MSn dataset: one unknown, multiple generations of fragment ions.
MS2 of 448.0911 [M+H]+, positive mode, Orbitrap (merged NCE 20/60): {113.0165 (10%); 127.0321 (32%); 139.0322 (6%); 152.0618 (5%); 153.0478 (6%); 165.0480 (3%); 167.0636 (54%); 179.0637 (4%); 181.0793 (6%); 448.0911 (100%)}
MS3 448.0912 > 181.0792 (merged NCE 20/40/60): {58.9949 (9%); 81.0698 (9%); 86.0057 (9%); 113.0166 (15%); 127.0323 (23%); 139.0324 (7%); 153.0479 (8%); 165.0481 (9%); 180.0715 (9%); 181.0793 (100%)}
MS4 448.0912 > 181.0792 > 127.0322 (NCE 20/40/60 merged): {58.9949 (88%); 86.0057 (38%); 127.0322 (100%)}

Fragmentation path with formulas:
C21H23ClN3O2S2+ -(C12H10ClNO2S)-> C9H13N2S+ -(C4H6)-> C5H7N2S+
{"formula": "C21H22ClN3O2S2", "smiles": "O=S(=O)(NCC1CCCN(c2nccs2)C1)c1cccc(-c2ccc(Cl)cc2)c1"}
